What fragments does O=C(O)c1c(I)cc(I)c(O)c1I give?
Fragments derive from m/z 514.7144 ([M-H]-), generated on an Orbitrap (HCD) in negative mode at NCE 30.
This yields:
**TALL (>30%)** 126.905
**MEDIUM (5-30%)** 343.819 470.723
